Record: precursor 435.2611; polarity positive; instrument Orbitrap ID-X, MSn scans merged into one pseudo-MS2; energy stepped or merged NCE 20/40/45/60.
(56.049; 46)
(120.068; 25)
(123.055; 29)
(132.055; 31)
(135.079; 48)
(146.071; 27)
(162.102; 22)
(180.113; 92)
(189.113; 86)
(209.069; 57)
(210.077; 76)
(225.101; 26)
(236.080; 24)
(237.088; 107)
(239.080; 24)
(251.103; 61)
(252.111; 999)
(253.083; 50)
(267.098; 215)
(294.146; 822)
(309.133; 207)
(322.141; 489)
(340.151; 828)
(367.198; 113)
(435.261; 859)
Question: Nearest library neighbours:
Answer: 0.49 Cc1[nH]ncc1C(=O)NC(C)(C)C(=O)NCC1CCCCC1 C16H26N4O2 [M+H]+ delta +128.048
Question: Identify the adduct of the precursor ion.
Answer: [M+H]+
Question: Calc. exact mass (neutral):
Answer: 434.2543
Question: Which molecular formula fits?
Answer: C23H30N8O
Question: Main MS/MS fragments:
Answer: 367.198 C18H23N8O+, 322.141 C16H16N7O+, 309.133 C15H15N7O+, 294.146 C15H16N7+, 189.113 C10H13N4+
Question: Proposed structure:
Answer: CN(C)C(=O)c1cc2cnc(Nc3ccc(N4CCNCC4)cn3)nc2n1C1CCCC1
Question: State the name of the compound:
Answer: Ribociclib
